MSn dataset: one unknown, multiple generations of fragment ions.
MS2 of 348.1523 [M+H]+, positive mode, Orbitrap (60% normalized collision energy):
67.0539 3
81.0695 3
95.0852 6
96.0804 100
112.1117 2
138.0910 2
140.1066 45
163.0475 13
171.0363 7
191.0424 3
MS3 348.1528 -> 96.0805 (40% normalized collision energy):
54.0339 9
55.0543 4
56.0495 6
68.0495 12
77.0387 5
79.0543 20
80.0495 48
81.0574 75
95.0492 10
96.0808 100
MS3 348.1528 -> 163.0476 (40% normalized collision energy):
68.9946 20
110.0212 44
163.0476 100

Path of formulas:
C15H21F3N3O3+ -(C9H11F3N2O3)-> C6H10N+
C15H21F3N3O3+ -(C9H15NO3)-> C6H6F3N2+
- Formula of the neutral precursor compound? C15H20F3N3O3
- Putative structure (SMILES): O=C(O)CCC1CCCN(C(=O)Cc2cc(C(F)(F)F)nn2C)C1
